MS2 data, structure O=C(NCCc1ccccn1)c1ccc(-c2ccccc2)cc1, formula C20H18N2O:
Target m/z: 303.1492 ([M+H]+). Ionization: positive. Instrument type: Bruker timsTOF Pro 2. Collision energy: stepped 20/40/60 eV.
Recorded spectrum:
# +, up to 5%
127.055 / 198.092 [C13H12NO+]
# ++, 5 to 30%
78.034 [C5H4N+] / 151.055 [C12H7+]
# +++, over 30%
106.066 [C7H8N+] / 152.063 [C12H8+] / 153.070 [C12H9+] / 181.066 [C13H9O+] / 303.150 [C20H19N2O+]
